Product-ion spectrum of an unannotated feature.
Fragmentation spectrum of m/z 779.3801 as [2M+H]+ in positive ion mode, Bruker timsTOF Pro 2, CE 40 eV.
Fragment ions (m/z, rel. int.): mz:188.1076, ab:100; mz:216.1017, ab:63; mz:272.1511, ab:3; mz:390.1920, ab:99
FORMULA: C22H23N5O2
GROUPS: amide; benzene ring; pyridine; pyrrolidine; pyrazole
NAME: 1-(2-phenylacetyl)-N-{1-[(pyridin-4-yl)methyl]-1H-pyrazol-4-yl}pyrrolidine-2-carboxamide
SMILES: O=C(Nc1cnn(Cc2ccncc2)c1)C1CCCN1C(=O)Cc1ccccc1
